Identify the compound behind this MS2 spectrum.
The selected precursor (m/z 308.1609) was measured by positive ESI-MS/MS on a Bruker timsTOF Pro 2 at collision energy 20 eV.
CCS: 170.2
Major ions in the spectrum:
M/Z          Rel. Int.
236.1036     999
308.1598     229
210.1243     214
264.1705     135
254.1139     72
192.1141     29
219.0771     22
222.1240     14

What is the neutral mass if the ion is [M+H]+? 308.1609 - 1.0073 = 307.1536 Da.
Mass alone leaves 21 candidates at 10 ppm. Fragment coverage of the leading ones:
C15H21N3O4 +1.4 ppm, 100%
C13H26NO5P -4.0 ppm, 100%
C14H26ClNO4 -4.6 ppm, 100%
C9H22N7O3P +4.7 ppm, 100%
Equal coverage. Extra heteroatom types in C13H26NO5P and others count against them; C15H21N3O4 stands (+1.4 ppm, RDBE 7).
Interpreting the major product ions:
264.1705 C14H22N3O2+, loss of carbon dioxide (CO2)
254.1139 C11H16N3O4+, loss of C4H6
236.1036 C11H14N3O3+, loss of C4H8O
210.1243 C10H16N3O2+, loss of C5H6O2
Annotation: Cn1nc(C2CCCN(C(=O)OCC3CC3)C2)cc1C(=O)O, C15H21N3O4
